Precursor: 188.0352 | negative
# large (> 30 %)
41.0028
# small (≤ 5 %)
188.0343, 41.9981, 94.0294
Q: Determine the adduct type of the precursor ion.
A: [M-H]-
Q: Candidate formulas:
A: C8H9F2NS (+0.5 ppm), C10H7NO3 (-0.6 ppm), C5H8ClN5O (+3.9 ppm)
Q: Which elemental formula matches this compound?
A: C10H7NO3
Q: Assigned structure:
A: c1(-c2cc(C(=O)O)on2)ccccc1
Q: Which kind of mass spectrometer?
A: Orbitrap ID-X
Q: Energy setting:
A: NCE 20%
